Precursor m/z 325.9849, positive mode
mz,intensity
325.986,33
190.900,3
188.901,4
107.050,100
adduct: [M+H]+
formula: C13H12BrNO2S
smiles: CN(Cc1cccc(O)c1)C(=O)c1csc(Br)c1
instrument: Bruker timsTOF Pro 2
collision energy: 20 eV
ccs: 165.7
